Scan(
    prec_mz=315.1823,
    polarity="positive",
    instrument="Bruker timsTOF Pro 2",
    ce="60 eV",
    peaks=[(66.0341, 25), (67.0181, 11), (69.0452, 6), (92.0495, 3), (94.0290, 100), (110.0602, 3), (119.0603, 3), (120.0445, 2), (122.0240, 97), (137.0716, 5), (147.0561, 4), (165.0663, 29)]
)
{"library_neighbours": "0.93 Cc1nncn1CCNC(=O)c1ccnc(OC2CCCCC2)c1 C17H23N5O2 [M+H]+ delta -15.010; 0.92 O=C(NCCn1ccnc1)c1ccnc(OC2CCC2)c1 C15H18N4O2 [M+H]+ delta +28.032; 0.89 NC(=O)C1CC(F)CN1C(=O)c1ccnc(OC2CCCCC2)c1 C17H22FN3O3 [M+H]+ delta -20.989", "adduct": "[M+H]+", "neutral_mass": "314.1743", "candidate_formulas": "C17H22N4O2 (+2.4 ppm), C16H27ClN2O2 (-3.4 ppm), C9H27ClN8S (-5.6 ppm), C13H28ClFN2O3 (-7.1 ppm); 28 CHNOPSFCl formulas within 10 ppm", "formula": "C17H22N4O2", "groups": "amide; pyridine; imidazole", "smiles": "O=C(NCCn1ccnc1)c1ccnc(OC2CCCCC2)c1"}
